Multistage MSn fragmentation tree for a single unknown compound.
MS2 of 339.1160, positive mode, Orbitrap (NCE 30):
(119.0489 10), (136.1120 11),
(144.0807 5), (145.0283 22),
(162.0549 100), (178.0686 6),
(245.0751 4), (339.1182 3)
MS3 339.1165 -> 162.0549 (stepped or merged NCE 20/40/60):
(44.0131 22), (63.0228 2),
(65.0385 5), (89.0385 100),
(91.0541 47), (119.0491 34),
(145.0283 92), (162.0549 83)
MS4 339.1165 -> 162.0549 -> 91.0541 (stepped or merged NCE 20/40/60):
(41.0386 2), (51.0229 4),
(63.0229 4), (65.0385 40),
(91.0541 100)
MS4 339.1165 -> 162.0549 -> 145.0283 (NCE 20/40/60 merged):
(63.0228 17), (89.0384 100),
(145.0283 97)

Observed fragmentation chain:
C19H19N2O2S+ -(C10H11NS)-> C9H8NO2+ -(C2HNO2)-> C7H7+
C19H19N2O2S+ -(C10H11NS)-> C9H8NO2+ -(H3N)-> C9H5O2+
Precursor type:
[M+H]+
Formula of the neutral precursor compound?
C19H18N2O2S
Structural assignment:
CCc1cccc(C)c1NC(=S)NC(=O)c1cc2ccccc2o1
